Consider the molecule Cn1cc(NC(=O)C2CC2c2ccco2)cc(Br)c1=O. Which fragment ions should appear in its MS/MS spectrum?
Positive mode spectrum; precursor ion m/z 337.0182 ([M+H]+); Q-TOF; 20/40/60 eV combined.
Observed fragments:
mz,intensity,formula
77.0391,21,C6H5+
79.0546,19,C6H7+
95.0607,12,C5H7N2+
96.0687,8,C5H8N2+
97.0525,6,
107.0493,15,C7H7O+
124.0632,22,C6H8N2O+
135.0445,21,C8H7O2+
187.9577,7,C5H5BrN2O+
202.9816,57,C6H8BrN2O+
228.9608,18,C7H6BrN2O2+
254.9759,8,C9H8BrN2O2+
337.0187,100,C14H14BrN2O3+
CCS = 174.0
